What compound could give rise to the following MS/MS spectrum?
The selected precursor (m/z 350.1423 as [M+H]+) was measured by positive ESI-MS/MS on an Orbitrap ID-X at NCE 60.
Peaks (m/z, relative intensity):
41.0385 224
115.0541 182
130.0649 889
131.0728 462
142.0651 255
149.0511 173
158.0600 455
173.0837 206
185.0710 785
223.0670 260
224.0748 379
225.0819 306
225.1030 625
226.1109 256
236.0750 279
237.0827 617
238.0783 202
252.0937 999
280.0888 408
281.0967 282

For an [M+H]+ ion, the uncharged species has mass 350.1423 - 1.0073 = 349.1350 Da.
32 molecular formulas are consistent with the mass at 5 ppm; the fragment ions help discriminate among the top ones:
C9H25FN5O4PS +0.4 ppm, 82%
C19H16FN5O +3.3 ppm, 100%
C12H24N5O3PS +3.7 ppm, 82%
Going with C19H16FN5O here - most fragments fit it, +3.3 ppm off, RDBE 14.
My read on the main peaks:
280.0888 C16H11FN3O+, loss of C3H6N2
252.0937 C15H11FN3+, loss of C4H6N2O
238.0783 C14H9FN3+, loss of C5H8N2O
158.0600 C10H8NO+, loss of C9H9FN4
142.0651 C10H8N+, loss of C9H9FN4O
130.0649 C9H8N+, loss of C10H9FN4O
41.0385 C3H5+, loss of C16H12FN5O
Everything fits CFMTI, C19H16FN5O, SMILES Cc1c(-c2ccc3c(c2)CN(C2CC2)C3=O)nnn1-c1cccnc1F.
